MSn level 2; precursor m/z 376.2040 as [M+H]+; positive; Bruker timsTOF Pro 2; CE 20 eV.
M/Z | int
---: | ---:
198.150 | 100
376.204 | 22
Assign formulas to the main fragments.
198.150 C11H20NO2+
Determine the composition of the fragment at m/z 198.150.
C11H20NO2+
Which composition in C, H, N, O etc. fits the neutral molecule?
C20H26FN3O3
Structure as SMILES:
Cc1cc(-c2noc(CN3CC4(CCOCC4)CCC3CO)n2)ccc1F
